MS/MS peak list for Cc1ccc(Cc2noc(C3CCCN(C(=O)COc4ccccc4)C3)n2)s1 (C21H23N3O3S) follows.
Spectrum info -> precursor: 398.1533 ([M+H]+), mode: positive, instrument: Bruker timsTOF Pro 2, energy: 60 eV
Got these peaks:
strong (>30%): 111.0268
medium (5-30%): 77.0393 94.0658 113.0298 107.0498 79.0547
weak (<5%): 153.0491 67.0552 136.0222 126.0379
CCS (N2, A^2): 188.8
